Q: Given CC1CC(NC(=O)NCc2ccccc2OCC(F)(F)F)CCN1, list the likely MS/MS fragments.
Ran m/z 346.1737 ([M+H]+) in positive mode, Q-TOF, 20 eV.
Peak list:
- (98.0966 40%) = C6H12N+
- (115.1234 100%) = C6H15N2+
- (141.1029 70%) = C7H13N2O+
- (189.0530 12%) = C9H8F3O+
- (206.0796 21%) = C9H11F3NO+
- (346.1743 76%) = C16H23F3N3O2+
CCS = 175.8
